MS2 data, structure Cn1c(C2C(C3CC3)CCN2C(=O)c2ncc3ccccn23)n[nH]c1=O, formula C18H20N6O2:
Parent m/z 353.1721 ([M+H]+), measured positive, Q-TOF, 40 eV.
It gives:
above 30% of base peak: 145.0402 [C8H5N2O+]. 5-30%: 112.0514 [C4H6N3O+] / 117.0452 [C7H5N2+] / 119.0609 [C7H7N2+] / 192.1138 [C10H14N3O+]. below 5%: 90.0347 / 92.0503 / 150.0669 [C7H8N3O+] / 164.0823 [C8H10N3O+] / 235.1196 [C11H15N4O2+] / 254.1294 [C15H16N3O+].
